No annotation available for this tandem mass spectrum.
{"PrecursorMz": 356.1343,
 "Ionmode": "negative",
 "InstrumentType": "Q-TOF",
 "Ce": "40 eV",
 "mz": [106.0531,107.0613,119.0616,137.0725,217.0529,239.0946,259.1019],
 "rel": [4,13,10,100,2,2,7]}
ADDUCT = [M-H]-
FRAGMENTS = 137.0725 C7H9N2O-, 119.0616 C7H7N2-, 107.0613 C6H7N2-
FORMULA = C15H18F3N5O2
RDBE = 8
GROUPS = amide, pyrazole, trifluoromethyl
SMILES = Cc1nn(CC(F)(F)F)cc1C(=O)NCC1CCOC1c1cn[nH]c1
